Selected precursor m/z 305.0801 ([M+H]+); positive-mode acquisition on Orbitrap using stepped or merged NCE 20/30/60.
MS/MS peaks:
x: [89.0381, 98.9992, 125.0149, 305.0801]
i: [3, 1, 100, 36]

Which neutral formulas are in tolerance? C14H13ClN4O2 (+0.4 ppm), C11H13F5O4 (-1.9 ppm), C10H14FN4O4P (-2.8 ppm); 32 CHNOPSFCl formulas within 5 ppm. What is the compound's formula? C14H13ClN4O2. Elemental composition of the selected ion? C14H14ClN4O2+. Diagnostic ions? 125.0149 = chlorobenzyl. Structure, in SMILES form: Cn1c(=O)c2c(ncn2Cc2ccccc2Cl)n(C)c1=O.
